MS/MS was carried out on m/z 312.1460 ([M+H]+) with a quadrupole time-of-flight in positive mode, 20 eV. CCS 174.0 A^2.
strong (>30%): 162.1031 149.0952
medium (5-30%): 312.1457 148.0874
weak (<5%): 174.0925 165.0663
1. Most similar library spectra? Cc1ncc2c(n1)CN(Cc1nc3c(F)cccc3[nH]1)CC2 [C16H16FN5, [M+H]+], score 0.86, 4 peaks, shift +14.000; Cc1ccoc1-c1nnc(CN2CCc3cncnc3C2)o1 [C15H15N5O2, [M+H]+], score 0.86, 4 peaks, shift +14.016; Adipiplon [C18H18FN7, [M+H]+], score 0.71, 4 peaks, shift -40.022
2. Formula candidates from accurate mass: C13H26FNO2S2 (-0.6 ppm), C8H19ClFN9O (+0.7 ppm), C16H17N5O2 (+1.6 ppm), C10H22ClN5O4 (+8.7 ppm), C9H22N5O5P (+9.2 ppm); 27 CHNOPSFCl formulas within 10 ppm
3. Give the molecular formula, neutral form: C16H17N5O2
4. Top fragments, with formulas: 165.0663 C8H9N2O2+; 162.1031 C9H12N3+; 148.0874 C8H10N3+
5. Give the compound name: 2-({2-methyl-5H,6H,7H,8H-pyrido[3,4-d]pyrimidin-7-yl}methyl)-5-(3-methylfuran-2-yl)-1,3,4-oxadiazole
6. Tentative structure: Cc1ncc2c(n1)CN(Cc1nnc(-c3occc3C)o1)CC2
